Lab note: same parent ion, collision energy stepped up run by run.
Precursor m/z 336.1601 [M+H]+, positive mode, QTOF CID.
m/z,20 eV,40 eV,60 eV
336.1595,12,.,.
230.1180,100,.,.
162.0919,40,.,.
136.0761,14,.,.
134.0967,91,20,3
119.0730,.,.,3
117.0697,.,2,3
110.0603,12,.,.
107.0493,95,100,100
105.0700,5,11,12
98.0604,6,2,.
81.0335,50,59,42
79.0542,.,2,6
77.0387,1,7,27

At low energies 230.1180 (C14H16NO2+) dominates the spectrum; 107.0493 (C7H7O+) does so at high energies.
{"fragments": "230.1180 C14H16NO2+; 162.0919 C10H12NO+; 136.0761 C8H10NO+; 134.0967 C9H12N+; 110.0603 C6H8NO+; 107.0493 C7H7O+; 105.0700 C8H9+; 81.0335 C5H5O+", "formula": "C21H21NO3", "smiles": "Cc1ccc(CC(=O)N(Cc2ccc(O)cc2)Cc2ccco2)cc1", "name": "N-[(furan-2-yl)methyl]-N-[(4-hydroxyphenyl)methyl]-2-(4-methylphenyl)acetamide"}
